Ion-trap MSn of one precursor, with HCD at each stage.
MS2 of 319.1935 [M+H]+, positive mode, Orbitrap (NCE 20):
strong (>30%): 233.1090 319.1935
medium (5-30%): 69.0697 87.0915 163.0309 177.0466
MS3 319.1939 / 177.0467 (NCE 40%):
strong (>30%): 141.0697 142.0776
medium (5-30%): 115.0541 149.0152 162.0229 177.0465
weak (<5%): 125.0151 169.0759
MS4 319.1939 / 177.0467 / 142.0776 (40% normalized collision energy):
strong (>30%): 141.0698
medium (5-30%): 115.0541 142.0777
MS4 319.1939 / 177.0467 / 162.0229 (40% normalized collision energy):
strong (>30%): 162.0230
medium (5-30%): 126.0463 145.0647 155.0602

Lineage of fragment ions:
C19H28ClN2+, minus C8H18N2 gives C11H10Cl+, minus Cl gives C11H10+
C19H28ClN2+, minus C8H18N2 gives C11H10Cl+, minus CH3 gives C10H7Cl+
{"formula": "C19H27ClN2", "smiles": "c1(Cl)ccc(C2=C(CN3CCNCC3)CCC(C)(C)C2)cc1"}
